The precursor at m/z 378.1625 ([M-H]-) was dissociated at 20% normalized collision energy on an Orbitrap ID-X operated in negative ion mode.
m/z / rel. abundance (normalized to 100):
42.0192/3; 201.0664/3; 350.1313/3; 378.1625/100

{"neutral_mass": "379.1696", "candidate_formulas": "C14H24ClF2N7O (-0.3 ppm), C22H22FN3O2 (+0.5 ppm), C15H27F5NO2P (-0.5 ppm), C24H26ClNO (-1.4 ppm), C25H21N3O (+3.5 ppm); 39 CHNOPSFCl formulas within 5 ppm", "formula": "C22H22FN3O2", "groups": "amide; benzene ring; imidazole; aryl fluoride", "smiles": "O=C(CCCc1ccc2[nH]c(=O)[nH]c2c1)N1CC2(CCC2)c2c(F)cccc21"}
